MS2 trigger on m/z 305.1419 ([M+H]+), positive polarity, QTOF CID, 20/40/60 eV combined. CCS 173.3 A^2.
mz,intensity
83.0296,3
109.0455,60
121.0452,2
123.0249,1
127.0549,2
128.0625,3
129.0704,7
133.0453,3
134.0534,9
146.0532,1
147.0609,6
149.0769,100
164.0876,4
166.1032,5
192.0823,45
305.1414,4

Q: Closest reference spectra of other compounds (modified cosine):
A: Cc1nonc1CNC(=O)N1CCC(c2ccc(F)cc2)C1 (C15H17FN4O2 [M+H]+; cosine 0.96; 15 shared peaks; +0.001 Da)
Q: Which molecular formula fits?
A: C15H17FN4O2
Q: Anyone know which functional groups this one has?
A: urea, benzene ring, pyrrolidine, aryl fluoride
Q: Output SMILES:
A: Cc1nonc1CNC(=O)N1CCC(c2cccc(F)c2)C1
